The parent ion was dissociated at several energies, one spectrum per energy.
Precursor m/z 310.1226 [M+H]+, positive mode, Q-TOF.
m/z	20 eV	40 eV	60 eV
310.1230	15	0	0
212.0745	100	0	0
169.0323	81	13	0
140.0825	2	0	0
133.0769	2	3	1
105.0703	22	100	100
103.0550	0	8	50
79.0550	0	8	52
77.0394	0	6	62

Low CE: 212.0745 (C10H14NO2S+) most intense. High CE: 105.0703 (C8H9+) most intense.
1. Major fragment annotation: 212.0745 C10H14NO2S+; 169.0323 C8H9O2S+; 105.0703 C8H9+; 103.0550 C8H7+; 77.0394 C6H5+
2. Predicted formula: C14H19N3O3S
3. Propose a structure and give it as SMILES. CCc1noc(CN(C)S(=O)(=O)c2ccc(C)c(C)c2)n1
